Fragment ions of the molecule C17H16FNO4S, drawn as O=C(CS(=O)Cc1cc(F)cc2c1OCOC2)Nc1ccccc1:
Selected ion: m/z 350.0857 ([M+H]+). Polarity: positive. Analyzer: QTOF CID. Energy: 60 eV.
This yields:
picco 83.030: 261 C5H4F+
picco 109.046: 999 C7H6F+
picco 137.040: 218 C8H6FO+
CCS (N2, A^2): 168.5
